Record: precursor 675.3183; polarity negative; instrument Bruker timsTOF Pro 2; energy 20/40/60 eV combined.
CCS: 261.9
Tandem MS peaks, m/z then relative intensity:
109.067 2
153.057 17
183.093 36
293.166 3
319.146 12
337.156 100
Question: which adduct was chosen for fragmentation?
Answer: [2M-H]-
Question: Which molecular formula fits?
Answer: C20H22N2O3
Question: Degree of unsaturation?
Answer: 11
Question: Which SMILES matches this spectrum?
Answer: C(=O)(CC1(C(=O)O)CCCC1)Nc1cc(-c2ccncc2)ccc1C
